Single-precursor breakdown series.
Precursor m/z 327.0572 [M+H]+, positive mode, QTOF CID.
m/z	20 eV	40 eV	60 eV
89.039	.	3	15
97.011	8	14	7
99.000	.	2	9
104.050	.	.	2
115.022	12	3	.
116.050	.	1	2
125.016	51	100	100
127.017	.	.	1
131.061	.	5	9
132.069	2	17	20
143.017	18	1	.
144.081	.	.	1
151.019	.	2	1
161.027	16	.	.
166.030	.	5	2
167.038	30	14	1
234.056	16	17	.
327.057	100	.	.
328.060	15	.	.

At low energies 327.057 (C14H16ClN2O3S+) dominates the spectrum; 125.016 (C7H6Cl+) does so at high energies.
fragments: 167.038 C8H8ClN2+, 132.069 C8H8N2+, 125.016 C7H6Cl+, 115.022 C5H7OS+, 97.011 C5H5S+, 89.039 C7H5+
formula: C14H15ClN2O3S
smiles: O=S1(=O)CCCC1Cc1nc(Cc2ccccc2Cl)no1
